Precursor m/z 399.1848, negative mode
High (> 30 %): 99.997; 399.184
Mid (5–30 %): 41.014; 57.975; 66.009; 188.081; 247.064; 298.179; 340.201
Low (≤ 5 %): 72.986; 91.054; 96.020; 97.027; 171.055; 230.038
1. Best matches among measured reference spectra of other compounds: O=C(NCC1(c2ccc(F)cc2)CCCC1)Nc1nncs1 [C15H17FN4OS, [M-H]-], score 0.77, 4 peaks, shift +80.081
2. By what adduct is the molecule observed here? [M-H]-
3. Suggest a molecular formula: C21H28N4O2S
4. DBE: 10
5. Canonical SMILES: CC(C)C1CCC(C(=O)NC(Cc2ccccc2)C(=O)Nc2nncs2)CC1
6. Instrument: Orbitrap ID-X
7. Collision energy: NCE 20/30/60 merged
